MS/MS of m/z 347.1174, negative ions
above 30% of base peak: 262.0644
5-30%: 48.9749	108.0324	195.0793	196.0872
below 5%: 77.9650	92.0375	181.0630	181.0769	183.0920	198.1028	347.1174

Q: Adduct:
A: [M-H]-
Q: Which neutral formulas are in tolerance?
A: C11H20F4N4O2S (+1.1 ppm), C17H21N2O4P (+2.2 ppm), C16H20N4O3S (-2.7 ppm), C10H25ClN4O5S (+3.6 ppm); 43 CHNOPSFCl formulas within 5 ppm
Q: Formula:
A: C16H20N4O3S
Q: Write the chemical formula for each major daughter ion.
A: 262.0644 C12H12N3O2S-, 92.0375 C5H4N2-, 77.9650 NO2S-, 48.9749 HOS-
Q: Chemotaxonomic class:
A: Organoheterocyclic compounds > Pyridines and derivatives > Pyridinesulfonamides
Q: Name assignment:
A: Torasemide
Q: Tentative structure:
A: N(C(=O)NC(C)C)S(=O)(=O)c1cnccc1Nc1cccc(C)c1
Q: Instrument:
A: Orbitrap ID-X
Q: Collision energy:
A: merged NCE 15/20/60
